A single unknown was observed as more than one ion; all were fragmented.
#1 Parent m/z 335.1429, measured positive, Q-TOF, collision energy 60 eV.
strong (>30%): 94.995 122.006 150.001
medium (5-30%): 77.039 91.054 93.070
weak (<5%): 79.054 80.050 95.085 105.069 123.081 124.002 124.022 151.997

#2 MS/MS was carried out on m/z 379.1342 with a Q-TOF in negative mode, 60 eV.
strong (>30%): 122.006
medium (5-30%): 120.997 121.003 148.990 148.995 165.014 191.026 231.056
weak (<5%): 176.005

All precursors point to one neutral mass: 334.1356 from 335.1429 as [M+H]+, 334.1360 from 379.1342 as [M+HCOO]-.
Which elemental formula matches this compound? C17H22N2O3S. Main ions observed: from the [M+H]+ precursor, 150.001 C7H4NOS+, 122.006 C6H4NS+, 93.070 C7H9+, 91.054 C7H7+, 77.039 C6H5+. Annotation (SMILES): CCOC1CC(NC(=O)c2cc3sccc3[nH]2)C12CCOCC2.
